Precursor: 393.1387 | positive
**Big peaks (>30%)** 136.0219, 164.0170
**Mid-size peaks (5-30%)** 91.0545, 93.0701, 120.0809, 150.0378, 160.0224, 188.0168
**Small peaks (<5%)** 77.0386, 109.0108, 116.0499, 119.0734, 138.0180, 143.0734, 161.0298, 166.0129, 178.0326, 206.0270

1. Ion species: [M+H]+
2. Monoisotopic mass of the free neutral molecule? 392.1307
3. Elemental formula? C21H20N4O2S
4. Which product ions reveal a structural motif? 91.0545 = benzyl/tropylium; 77.0386 = phenyl
5. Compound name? N-({4-[(1H-imidazol-1-yl)methyl]phenyl}methyl)-2-(3-oxo-3,4-dihydro-2H-1,4-benzothiazin-2-yl)acetamide
6. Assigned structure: c1nccn1Cc1ccc(CNC(=O)CC2Sc3ccccc3NC2=O)cc1
7. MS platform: Bruker timsTOF Pro 2
8. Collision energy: 60 eV
9. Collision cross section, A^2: 190.5
